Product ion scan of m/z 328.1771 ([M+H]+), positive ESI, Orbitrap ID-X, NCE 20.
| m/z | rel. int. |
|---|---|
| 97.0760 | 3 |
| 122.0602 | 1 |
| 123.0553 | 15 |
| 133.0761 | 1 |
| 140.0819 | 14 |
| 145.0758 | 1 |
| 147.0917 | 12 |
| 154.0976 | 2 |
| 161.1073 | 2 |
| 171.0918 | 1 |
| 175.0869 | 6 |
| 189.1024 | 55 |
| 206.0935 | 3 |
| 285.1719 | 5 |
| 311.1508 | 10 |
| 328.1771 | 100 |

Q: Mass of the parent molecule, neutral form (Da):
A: 327.1695
Q: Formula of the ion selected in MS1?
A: C17H22N5O2+
Q: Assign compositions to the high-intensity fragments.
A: 311.1508 C17H19N4O2+, 189.1024 C11H13N2O+, 175.0869 C10H11N2O+, 147.0917 C9H11N2+, 140.0819 C6H10N3O+, 123.0553 C6H7N2O+, 97.0760 C5H9N2+
Q: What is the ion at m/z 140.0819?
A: C6H10N3O+
Q: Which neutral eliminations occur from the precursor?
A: H3N (ammonia) to 311.1508
Q: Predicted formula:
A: C17H21N5O2
Q: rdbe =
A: 10
Q: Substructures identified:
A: amide, pyrazole, pyrimidine
Q: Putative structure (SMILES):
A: [nH]1cc(CCNC(=O)C2C3CCC2(c2ccnn2C)C3)cnc1=O
